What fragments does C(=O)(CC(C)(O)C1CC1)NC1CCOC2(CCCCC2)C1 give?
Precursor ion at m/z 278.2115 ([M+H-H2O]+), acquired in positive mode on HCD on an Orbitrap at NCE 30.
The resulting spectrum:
# Dominant
55.0542 [C4H7+]	74.0600 [C3H8NO+]	83.0855 [C6H11+]	84.0807 [C5H10N+]	126.0913 [C7H12NO+]	135.1168 [C10H15+]	153.1274 [C10H17O+]	196.1333 [C11H18NO2+]
